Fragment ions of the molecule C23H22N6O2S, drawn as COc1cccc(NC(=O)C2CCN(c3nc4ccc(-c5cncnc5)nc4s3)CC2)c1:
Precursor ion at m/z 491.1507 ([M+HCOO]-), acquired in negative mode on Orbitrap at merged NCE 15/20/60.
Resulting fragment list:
strong (>30%): 445.1453 [C23H21N6O2S-] 228.0338 122.0604
medium (5-30%): 322.0762 [C16H12N5OS-] 107.0369
weak (<5%): 296.0965
